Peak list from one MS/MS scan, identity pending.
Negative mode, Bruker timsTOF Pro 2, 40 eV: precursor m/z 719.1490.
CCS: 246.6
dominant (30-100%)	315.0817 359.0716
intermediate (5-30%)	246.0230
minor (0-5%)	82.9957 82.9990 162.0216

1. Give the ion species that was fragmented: [2M-H]-
2. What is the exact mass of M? 360.0780
3. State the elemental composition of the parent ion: C34H31N4O10S2-
4. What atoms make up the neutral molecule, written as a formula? C17H16N2O5S
5. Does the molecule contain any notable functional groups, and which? carboxylic acid; amide; benzene ring; morpholine; thiophene
6. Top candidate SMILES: O=C(Nc1cccc(C(=O)N2CCOCC2C(=O)O)c1)c1cccs1
